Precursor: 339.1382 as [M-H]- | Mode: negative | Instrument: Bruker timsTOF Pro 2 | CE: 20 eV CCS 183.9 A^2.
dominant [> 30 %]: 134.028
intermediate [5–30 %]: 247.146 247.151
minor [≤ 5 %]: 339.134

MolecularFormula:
C16H24N2O4S
Identify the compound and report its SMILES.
c1cc(CC(C)CNC(=O)N2CCS(=O)(=O)CC2)ccc1OC
Can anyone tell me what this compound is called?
N-{2-[(4-methoxyphenyl)methyl]propyl}-1,1-dioxo-1lambda6-thiomorpholine-4-carboxamide
